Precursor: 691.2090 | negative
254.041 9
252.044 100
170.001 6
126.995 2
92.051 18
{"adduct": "[2M-H]-", "formula": "C18H19ClN2O3", "fragments": "252.044 C12H11ClNO3-; 170.001 C7H5ClNO2-; 92.051 C6H6N-", "smiles": "O=C(c1cc(O)ccc1Cl)N1CCC(O)(Cc2ccncc2)CC1", "instrument": "Bruker timsTOF Pro 2", "collision_energy": "60 eV", "ccs": "252.2"}
